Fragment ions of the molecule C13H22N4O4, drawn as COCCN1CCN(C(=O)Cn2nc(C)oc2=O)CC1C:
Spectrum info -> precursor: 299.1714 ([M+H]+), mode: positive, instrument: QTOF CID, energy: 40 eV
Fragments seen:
70.0653:159[C4H8N+] 84.0806:164[C5H10N+] 98.0844:184[C5H10N2+] 102.0919:272[C5H12NO+] 109.0764:999[C6H9N2+] 111.0924:347[C6H11N2+] 127.1232:172[C7H15N2+] 137.0714:149[C7H9N2O+] 139.0869:236[C7H11N2O+] 170.1286:153[C8H16N3O+] 198.1242:145[C9H16N3O2+] 224.1023:264[C10H14N3O3+]
Collision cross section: 164.0
